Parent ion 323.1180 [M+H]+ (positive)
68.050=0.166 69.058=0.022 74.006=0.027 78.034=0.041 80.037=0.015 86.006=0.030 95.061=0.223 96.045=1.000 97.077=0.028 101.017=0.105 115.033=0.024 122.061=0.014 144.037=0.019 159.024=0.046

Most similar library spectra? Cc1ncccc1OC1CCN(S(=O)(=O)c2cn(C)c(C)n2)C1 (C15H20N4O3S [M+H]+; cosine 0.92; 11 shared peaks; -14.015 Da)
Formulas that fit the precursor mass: C8H17F3N4O6 (+2.2 ppm), C14H18N4O3S (+2.4 ppm), C14H15FN4O4 (+9.3 ppm); 62 CHNOPSFCl formulas within 10 ppm
What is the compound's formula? C14H18N4O3S
Q: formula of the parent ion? C14H19N4O3S+
Which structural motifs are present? sulfonamide; pyridine; pyrrolidine; imidazole
Which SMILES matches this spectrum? Cc1nc(S(=O)(=O)N2CCC(Oc3cccnc3)C2)cn1C
Instrument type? Bruker timsTOF Pro 2
Which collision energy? 60 eV
CCS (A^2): 166.7
